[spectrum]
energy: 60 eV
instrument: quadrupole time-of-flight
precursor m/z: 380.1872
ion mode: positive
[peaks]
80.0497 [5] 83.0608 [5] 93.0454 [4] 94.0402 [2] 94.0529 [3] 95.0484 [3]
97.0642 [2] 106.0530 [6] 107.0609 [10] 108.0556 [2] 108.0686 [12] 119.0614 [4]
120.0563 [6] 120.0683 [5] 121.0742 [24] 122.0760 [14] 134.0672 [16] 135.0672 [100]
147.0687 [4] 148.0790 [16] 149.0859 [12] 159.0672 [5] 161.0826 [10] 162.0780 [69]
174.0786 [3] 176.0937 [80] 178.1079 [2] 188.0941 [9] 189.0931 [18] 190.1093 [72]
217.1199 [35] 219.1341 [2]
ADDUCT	[M+H]+
NEUTRAL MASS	379.1790
FORMULA	C16H25N7O2S
GROUPS	aniline nitrogen, sulfonamide, piperidine, piperazine
SMILES	Cc1nnc2ccc(N3CCN(S(=O)(=O)N4CCCC(C)C4)CC3)nn12
